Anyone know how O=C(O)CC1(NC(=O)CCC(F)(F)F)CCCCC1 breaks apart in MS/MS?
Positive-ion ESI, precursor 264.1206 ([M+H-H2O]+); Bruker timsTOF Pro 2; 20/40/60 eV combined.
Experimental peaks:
Abundant, over 30%: 98.097 [C6H12N+] / 123.081 [C8H11O+]
Less abundant, 5 to 30%: 79.054 [C6H7+] / 95.086 [C7H11+] / 222.111 [C10H15F3NO+] / 264.120 [C12H17F3NO2+]
Low abundance, up to 5%: 67.055 [C5H7+] / 77.020 [C3H3F2+] / 77.039 [C6H5+] / 81.034 [C5H5O+] / 81.070 [C6H9+] / 125.021 [C4H4F3O+]
